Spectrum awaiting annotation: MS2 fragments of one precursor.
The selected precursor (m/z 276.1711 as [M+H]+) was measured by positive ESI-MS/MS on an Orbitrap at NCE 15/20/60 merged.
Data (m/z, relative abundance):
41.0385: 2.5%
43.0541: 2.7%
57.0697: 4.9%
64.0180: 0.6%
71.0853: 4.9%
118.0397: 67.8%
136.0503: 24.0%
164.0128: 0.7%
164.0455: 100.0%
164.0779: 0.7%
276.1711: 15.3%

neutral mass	275.1634
formula	C15H21N3O2
rdbe	7
groups	ester; pyrimidine
smiles	CCCCC(CC)COC(=O)c1ncnc2[nH]ccc12
